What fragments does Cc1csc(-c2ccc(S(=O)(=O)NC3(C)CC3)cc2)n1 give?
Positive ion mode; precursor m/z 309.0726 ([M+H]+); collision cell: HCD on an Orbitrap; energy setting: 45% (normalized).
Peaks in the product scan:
# m/z,Int. [%]
70.0651,7
71.0729,2
72.0028,3
175.0453,100
207.0352,9
